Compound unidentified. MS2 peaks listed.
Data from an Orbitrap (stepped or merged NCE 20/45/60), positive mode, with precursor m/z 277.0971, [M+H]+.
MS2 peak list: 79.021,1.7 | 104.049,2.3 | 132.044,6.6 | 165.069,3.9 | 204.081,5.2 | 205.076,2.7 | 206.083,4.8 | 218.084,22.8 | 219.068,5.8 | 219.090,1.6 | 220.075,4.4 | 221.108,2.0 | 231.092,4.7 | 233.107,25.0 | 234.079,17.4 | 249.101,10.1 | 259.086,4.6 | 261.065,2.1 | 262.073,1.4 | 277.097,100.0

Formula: C17H12N2O2
What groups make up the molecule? phenol, benzene ring, indole
Structure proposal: Cn1c(O)c(C2=c3ccccc3=NC2=O)c2ccccc21
Name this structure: Meisoindigo
